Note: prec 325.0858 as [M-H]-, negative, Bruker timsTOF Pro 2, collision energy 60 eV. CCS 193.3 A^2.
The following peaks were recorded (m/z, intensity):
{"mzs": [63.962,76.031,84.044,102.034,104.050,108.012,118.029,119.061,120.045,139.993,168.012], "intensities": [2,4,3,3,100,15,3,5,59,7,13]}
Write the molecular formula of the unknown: C14H18N2O5S. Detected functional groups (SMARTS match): carboxylic acid; amide; sulfonamide; benzene ring. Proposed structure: CCNS(=O)(=O)c1ccc(CNC(=O)C2(C(=O)O)CC2)cc1. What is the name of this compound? 1-({[4-(ethylsulfamoyl)phenyl]methyl}carbamoyl)cyclopropane-1-carboxylic acid.
